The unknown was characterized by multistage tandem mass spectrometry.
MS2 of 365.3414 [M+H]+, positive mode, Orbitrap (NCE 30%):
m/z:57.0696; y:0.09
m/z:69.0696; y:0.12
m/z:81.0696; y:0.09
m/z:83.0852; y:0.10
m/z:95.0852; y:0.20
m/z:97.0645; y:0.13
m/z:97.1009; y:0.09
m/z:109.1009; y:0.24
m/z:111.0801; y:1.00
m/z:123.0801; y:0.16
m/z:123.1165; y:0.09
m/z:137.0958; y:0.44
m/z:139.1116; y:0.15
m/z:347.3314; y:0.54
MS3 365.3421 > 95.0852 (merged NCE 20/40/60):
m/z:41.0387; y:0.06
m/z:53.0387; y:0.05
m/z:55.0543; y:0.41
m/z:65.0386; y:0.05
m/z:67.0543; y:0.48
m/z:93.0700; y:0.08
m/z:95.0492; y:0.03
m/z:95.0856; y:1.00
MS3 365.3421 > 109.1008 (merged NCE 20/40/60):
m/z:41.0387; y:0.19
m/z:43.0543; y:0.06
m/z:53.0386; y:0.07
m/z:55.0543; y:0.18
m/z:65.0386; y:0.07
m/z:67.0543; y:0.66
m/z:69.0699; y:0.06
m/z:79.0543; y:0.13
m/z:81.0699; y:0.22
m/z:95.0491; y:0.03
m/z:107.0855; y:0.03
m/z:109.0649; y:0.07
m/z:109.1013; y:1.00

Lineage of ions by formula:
C24H45O2+ -(C17H34O2)-> C7H11+
C24H45O2+ -(C16H32O2)-> C8H13+
{"formula": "C24H44O2", "name": "tCFA15", "smiles": "C(CCCCCCCO)CCCCCCCC1=C(C)C(=O)CCC1(C)C"}
